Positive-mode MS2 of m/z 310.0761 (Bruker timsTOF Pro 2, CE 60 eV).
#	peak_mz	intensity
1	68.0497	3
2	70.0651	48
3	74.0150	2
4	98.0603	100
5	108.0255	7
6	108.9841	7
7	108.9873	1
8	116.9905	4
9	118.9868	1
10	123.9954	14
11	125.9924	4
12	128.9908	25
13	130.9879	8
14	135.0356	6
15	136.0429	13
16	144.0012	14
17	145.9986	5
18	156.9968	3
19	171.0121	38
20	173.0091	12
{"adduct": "[M+H]+", "candidate_formulas": "C10H15NO10 (-2.5 ppm), C14H13ClFN3O2 (+2.6 ppm), C9H13F2N5O3S (-6.1 ppm), C16H12N3O2P (+6.8 ppm), C7H18ClF2N5S2 (+9.1 ppm); 61 CHNOPSFCl formulas within 10 ppm", "formula": "C14H13ClFN3O2", "precursor_ion": "C14H14ClFN3O2+", "fragments": "171.0121 C7H5ClFN2+; 136.0429 C7H5FN2+; 135.0356 C7H4FN2+; 128.9908 C6H3ClF+; 108.9841 C6H2Cl+; 98.0603 C5H8NO+; 70.0651 C4H8N+", "rdbe": "9", "smiles": "O=C1CCCC(Cc2nc(-c3cccc(Cl)c3F)no2)N1"}
